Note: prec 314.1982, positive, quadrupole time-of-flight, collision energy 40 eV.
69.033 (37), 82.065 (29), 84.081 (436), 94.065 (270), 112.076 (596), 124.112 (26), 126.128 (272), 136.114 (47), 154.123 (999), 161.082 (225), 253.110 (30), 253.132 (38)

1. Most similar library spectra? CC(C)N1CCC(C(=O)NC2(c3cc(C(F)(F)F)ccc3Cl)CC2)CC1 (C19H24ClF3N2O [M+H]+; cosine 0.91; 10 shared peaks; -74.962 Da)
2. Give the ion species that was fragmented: [M+H]+
3. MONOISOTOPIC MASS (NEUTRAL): 313.1903
4. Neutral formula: C17H23N5O
5. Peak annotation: 161.082 C8H9N4+, 154.123 C9H16NO+, 136.114 C9H14N+, 126.128 C8H16N+, 112.076 C6H10NO+, 94.065 C6H8N+, 84.081 C5H10N+, 69.033 C4H5O+
6. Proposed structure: CC(C)N1CCC(C(=O)Nc2cc(-c3ccncc3)n[nH]2)CC1
